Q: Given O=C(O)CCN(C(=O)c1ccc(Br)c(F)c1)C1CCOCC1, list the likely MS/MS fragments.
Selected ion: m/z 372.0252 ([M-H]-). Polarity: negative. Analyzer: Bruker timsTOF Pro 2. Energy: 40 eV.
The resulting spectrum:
m/z | Relative | assignment
78.918 | 23 | Br-
121.065 | 29 | 
135.045 | 100 | C8H7O2-
180.005 | 4 | 
300.008 | 36 | 
301.011 | 35 | 
